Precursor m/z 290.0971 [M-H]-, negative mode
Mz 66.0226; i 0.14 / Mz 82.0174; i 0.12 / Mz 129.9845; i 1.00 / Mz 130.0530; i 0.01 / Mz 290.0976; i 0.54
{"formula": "C14H17N3O2S", "rdbe": "8", "smiles": "Cc1cc(C)c2c(c1)N(S(=O)(=O)c1cn[nH]c1)CCC2", "name": "5,7-dimethyl-1-(1H-pyrazole-4-sulfonyl)-1,2,3,4-tetrahydroquinoline", "instrument": "Bruker timsTOF Pro 2", "collision_energy": "20/40/60 eV combined", "ccs": "166.4"}
